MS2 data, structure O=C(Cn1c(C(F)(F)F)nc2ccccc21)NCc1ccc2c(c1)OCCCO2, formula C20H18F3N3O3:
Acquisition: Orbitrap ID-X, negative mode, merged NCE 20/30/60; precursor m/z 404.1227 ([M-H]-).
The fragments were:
68.9952 = 100%;
185.0325 = 80%;
404.1223 = 32%;
217.0588 = 20%;
199.0483 = 16%;
334.1193 = 7%;
147.0560 = 6%;
176.0712 = 4%;
61.9878 = 3%
